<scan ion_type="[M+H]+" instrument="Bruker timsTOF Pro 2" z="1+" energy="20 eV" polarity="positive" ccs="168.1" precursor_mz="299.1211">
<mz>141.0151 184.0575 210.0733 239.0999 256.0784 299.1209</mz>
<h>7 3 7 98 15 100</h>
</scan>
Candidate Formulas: C14H16F2N2O3 (+3.1 ppm), C15H23O2PS (-6.1 ppm), C12H24FO3PS (-9.9 ppm); 38 CHNOPSFCl formulas within 10 ppm
Formula: C14H16F2N2O3
Fragments: 256.0784 C12H12F2NO3+, 239.0999 C12H13F2N2O+, 210.0733 C11H10F2NO+, 141.0151 C7H3F2O+
Smiles: O=C(O)CCN1CCN(C(=O)c2c(F)cccc2F)CC1
